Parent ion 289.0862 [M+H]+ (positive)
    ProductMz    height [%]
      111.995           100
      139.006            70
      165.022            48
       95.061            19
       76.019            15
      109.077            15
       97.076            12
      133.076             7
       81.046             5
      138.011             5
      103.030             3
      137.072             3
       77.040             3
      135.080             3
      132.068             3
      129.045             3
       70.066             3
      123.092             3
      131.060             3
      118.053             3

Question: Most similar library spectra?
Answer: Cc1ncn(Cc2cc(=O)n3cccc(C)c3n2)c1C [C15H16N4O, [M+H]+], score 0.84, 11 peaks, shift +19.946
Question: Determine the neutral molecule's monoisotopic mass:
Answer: 288.0778
Question: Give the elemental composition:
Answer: C14H13ClN4O
Question: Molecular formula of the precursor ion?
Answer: C14H14ClN4O+
Question: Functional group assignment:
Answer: pyridine; imidazole; pyrimidine; aryl chloride
Question: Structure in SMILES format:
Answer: Cc1ncn(Cc2cc(=O)n3cc(Cl)ccc3n2)c1C
Question: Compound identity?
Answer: 7-chloro-2-[(4,5-dimethyl-1H-imidazol-1-yl)methyl]-4H-pyrido[1,2-a]pyrimidin-4-one
Question: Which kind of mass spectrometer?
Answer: Bruker timsTOF Pro 2
Question: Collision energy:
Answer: 60 eV
